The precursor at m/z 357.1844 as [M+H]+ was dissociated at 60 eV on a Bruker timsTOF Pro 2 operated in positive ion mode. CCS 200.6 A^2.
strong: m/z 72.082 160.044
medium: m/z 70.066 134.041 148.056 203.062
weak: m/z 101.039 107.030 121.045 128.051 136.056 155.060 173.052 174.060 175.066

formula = C18H21FN6O
smiles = n1(CCN(C)C)cc(NC(=O)c2cc(C)n(-c3ccc(F)cc3)n2)cn1
